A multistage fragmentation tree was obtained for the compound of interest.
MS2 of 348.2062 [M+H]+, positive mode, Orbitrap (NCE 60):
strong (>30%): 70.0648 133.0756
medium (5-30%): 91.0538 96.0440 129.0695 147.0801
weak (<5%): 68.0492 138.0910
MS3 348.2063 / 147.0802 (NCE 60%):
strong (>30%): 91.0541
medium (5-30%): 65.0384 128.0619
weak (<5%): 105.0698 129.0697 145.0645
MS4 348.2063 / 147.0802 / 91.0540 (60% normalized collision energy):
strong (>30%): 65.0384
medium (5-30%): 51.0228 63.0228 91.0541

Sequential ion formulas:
C22H26N3O+, minus C12H15N3 gives C10H11O+, minus C3H4O gives C7H7+
{"formula": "C22H25N3O", "smiles": "Cc1nc2ccccc2n1C1CCN(C(=O)CCCc2ccccc2)C1"}
